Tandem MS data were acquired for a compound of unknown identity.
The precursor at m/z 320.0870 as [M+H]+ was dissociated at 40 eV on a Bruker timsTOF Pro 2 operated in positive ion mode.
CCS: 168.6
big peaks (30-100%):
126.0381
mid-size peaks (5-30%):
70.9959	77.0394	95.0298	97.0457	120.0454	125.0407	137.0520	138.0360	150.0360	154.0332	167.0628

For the [M+H]+ case the neutral comes to 320.0870 - 1.0073 = 319.0797 Da.
Accurate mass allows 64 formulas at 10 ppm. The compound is C15H14FN3O2S (+2.0 ppm, 10 rings plus double bonds).
Fragment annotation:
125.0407 C7H6FO+, loss of C8H9N3OS
97.0457 C6H6F+, loss of C9H9N3O2S
95.0298 C6H4F+, loss of C9H11N3O2S
Cleavage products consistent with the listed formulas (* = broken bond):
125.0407 *COc1ccccc1F
97.0457 *c1ccccc1F
95.0298 *c1ccccc1F
Assigned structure n1c(Cc2nc(COc3ccccc3F)no2)csc1CC; molecular formula C15H14FN3O2S.
